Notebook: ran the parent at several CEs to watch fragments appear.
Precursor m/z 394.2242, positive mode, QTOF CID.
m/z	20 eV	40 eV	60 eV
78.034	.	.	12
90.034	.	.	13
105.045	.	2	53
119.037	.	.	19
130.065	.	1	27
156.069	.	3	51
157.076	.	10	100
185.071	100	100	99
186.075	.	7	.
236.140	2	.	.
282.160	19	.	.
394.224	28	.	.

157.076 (C10H9N2+) becomes the base peak at high energy, while 185.071 (C11H9N2O+) holds that role at low energy.
{"adduct": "[M+H]+", "fragments": "282.160 C17H20N3O+, 185.071 C11H9N2O+, 157.076 C10H9N2+, 156.069 C10H8N2+, 105.045 C6H5N2+, 78.034 C5H4N+", "formula": "C22H27N5O2", "smiles": "c1(C(C)C)nc(C2CCCCCN2C(=O)c2nc(C3CC3)n3ccccc23)no1", "name": "1-{3-cyclopropylimidazo[1,5-a]pyridine-1-carbonyl}-2-[5-(propan-2-yl)-1,2,4-oxadiazol-3-yl]azepane"}
